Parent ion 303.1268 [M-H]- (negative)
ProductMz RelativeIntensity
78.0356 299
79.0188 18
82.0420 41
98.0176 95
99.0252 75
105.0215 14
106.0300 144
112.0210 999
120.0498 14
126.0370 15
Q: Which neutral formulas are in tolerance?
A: C15H17FN4O2 (+1.7 ppm), C13H22FN2O3P (-3.7 ppm), C7H22ClFN8S (-6.6 ppm), C13H16F4N4 (+9.8 ppm); 35 CHNOPSFCl formulas within 10 ppm
Q: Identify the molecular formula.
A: C15H17FN4O2
Q: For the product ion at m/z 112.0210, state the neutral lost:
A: C10H13N3O
Q: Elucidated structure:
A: O=C(Cn1cc(F)ccc1=O)Nc1ccnn1C1CCCC1
Q: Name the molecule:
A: N-(1-cyclopentyl-1H-pyrazol-5-yl)-2-(5-fluoro-2-oxo-1,2-dihydropyridin-1-yl)acetamide
Q: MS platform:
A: Bruker timsTOF Pro 2
Q: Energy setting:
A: 60 eV
Q: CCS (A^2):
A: 172.3
